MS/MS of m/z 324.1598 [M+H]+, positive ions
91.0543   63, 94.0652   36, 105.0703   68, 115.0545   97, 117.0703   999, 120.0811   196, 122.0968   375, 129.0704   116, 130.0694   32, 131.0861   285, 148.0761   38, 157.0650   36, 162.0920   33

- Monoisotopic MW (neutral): 323.1521
- Possible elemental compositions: C20H21NO3 (+1.2 ppm), C15H21F4NO2 (+5.2 ppm), C13H18FN7O2 (+5.9 ppm), C10H19F6N5 (-6.0 ppm), C17H25NO3S (-9.3 ppm); 33 CHNOPSFCl formulas within 10 ppm
- Which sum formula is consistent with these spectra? C20H21NO3
- Which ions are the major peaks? 131.0861 C10H11+, 129.0704 C10H9+, 122.0968 C8H12N+, 120.0811 C8H10N+, 117.0703 C9H9+, 115.0545 C9H7+, 105.0703 C8H9+, 91.0543 C7H7+
- Propose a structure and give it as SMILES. CC(C(=O)O)c1cccc(NC(=O)CC2CCc3ccccc32)c1
- Instrument: Bruker timsTOF Pro 2
- Collision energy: 40 eV
- CCS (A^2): 175.4
